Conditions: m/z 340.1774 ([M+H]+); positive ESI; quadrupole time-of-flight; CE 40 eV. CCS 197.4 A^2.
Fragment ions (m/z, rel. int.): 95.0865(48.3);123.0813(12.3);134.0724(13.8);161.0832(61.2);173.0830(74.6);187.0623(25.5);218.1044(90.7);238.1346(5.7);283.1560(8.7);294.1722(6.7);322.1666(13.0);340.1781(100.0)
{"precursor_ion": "C18H22N5O2+", "formula": "C18H21N5O2", "groups": "amide, benzene ring", "name": "2-({bicyclo[2.2.1]heptan-2-yl}formamido)-N-[4-(1H-1,2,4-triazol-1-yl)phenyl]acetamide", "smiles": "O=C(CNC(=O)C1CC2CCC1C2)Nc1ccc(-n2cncn2)cc1"}
